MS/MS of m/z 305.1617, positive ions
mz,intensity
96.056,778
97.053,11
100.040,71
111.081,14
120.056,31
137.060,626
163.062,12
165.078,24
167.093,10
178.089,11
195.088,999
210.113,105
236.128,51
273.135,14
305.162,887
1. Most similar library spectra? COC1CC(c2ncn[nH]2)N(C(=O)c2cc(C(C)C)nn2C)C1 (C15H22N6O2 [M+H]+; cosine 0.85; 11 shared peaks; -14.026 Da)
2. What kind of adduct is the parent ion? [M+H]+
3. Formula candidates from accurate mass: C10H23F3N4OS (-0.1 ppm), C7H22ClFN8O2 (+2.0 ppm), C15H20N4O3 (+2.9 ppm), C15H28O2S2 (+4.4 ppm), C12H24ClF3N2O (+4.9 ppm); 21 CHNOPSFCl formulas within 10 ppm
4. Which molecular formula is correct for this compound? C15H20N4O3
5. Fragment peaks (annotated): 210.113 C11H16NO3+; 195.088 C8H11N4O2+; 137.060 C8H9O2+; 100.040 C4H6NO2+; 96.056 C4H6N3+
6. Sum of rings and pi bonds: 8
7. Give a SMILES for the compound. CCc1oc(C(=O)N2CC(OC)CC2c2ncn[nH]2)cc1C
8. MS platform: Bruker timsTOF Pro 2
9. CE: 20 eV
10. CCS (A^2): 171.1
